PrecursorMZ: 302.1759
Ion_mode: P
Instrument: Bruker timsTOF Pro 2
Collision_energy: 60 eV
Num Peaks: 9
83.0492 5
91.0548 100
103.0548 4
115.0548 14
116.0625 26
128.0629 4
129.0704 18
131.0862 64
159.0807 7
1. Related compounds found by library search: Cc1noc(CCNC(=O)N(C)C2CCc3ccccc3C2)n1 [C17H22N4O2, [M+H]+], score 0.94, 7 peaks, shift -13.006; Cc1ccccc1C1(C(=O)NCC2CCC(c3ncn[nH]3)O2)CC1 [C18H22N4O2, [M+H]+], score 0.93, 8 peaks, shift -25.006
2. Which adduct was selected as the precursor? [M+H]+
3. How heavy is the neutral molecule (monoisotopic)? 301.1678
4. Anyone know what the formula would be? C18H23NO3
5. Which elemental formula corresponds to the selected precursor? C18H24NO3+
6. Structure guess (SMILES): C1CCCc2c1cccc2C(=O)N1CCOC2(CCOC2)C1
